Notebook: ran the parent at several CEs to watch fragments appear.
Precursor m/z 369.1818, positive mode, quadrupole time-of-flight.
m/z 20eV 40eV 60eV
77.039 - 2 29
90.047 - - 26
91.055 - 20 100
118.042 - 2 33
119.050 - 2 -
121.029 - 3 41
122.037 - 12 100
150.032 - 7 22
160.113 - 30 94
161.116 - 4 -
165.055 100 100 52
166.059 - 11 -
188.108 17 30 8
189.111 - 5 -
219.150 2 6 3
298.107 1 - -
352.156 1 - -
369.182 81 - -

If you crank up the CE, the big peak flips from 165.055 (C9H9O3+) to 91.055 (C7H7+).
Q: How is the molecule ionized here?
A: [M+H]+
Q: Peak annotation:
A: 188.108 C12H14NO+, 165.055 C9H9O3+, 160.113 C11H14N+, 122.037 C7H6O2+, 121.029 C7H5O2+, 118.042 C8H6O+, 91.055 C7H7+, 90.047 C7H6+
Q: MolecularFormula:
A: C21H24N2O4
Q: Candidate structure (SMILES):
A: COc1cccc(C(=O)NCc2ccc(C(=O)N3CCCC3)cc2)c1OC
Q: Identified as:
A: 2,3-dimethoxy-N-{[4-(pyrrolidine-1-carbonyl)phenyl]methyl}benzamide
